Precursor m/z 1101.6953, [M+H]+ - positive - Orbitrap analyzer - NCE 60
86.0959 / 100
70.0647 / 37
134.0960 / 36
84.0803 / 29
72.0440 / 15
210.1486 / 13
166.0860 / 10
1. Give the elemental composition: C60H92N8O11
2. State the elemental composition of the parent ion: C60H93N8O11+
3. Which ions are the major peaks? 86.0959 C5H12N+, 70.0647 C4H8N+
4. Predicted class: Peptidomimetics
5. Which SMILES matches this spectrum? CCC(C)C1NC(=O)C2CCCN2C(=O)C(Cc2ccccc2)N(C)C(=O)C(Cc2ccccc2)NC(=O)C(C(C)C)N(C)C(=O)C(C(C)CC)OC(=O)C(C(C)(C)O)N(C)C(=O)C(CC(C)C)NC(=O)C(C(C)C)N(C)C1=O
6. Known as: Aureobasidin A
7. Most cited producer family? Dothioraceae
